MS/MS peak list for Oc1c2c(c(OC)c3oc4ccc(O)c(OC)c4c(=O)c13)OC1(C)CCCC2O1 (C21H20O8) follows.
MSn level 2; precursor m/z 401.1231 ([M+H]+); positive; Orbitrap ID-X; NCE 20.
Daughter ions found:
401.1235[1000] <C21H21O8+>
383.1128[75] <C21H19O7+>
343.0815[712] <C18H15O7+>
331.0815[159] <C17H15O7+>
317.0661[197] <C16H13O7+>
